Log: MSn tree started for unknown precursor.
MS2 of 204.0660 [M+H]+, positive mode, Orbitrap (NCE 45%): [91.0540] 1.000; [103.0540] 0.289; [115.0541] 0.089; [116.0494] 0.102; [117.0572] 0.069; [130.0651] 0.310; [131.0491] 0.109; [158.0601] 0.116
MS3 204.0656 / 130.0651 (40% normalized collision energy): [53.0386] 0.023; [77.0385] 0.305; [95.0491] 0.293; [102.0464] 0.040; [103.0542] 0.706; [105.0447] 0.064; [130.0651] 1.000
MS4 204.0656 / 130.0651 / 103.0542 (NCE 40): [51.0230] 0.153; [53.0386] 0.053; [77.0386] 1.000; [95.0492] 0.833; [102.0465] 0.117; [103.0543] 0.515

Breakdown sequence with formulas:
C11H10NO3+, minus C2H2O3 gives C9H8N+, minus CHN gives C8H7+
Which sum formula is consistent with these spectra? C11H9NO3. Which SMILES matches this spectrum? O=C(O)c1ncc(Cc2ccccc2)o1.
